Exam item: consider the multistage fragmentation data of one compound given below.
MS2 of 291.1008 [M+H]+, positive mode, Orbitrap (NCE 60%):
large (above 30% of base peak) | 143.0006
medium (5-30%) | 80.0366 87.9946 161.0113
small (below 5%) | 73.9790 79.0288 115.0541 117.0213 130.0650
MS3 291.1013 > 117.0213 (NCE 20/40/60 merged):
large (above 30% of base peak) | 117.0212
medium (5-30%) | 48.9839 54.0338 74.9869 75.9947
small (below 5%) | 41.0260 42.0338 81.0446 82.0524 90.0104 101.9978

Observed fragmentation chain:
C14H16ClN4O+ -(C10H10N2O)-> C4H6ClN2+
Q: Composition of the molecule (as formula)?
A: C14H15ClN4O
Q: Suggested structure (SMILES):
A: Clc1cnn(C)c1C(=O)NC1Cc2ccccc2C1N
